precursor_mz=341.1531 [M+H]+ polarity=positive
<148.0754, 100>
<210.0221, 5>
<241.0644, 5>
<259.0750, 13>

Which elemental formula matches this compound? C16H24N2O4S. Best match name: 3-(3-{[cyclohexyl(methyl)sulfamoyl]amino}phenyl)propanoic acid. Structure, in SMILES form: CN(C1CCCCC1)S(=O)(=O)Nc1cccc(CCC(=O)O)c1. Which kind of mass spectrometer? Orbitrap ID-X. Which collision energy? NCE 15.
